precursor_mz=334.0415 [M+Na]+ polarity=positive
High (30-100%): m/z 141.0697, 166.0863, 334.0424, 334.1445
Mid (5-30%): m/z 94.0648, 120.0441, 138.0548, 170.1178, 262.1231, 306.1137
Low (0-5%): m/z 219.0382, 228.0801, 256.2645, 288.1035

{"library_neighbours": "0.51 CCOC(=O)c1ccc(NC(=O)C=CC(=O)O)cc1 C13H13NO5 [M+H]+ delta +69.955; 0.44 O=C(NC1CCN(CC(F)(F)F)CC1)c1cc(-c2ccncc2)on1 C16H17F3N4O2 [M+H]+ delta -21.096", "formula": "C13H8F3N3O3", "instrument": "Orbitrap ID-X", "collision_energy": "NCE 20%"}
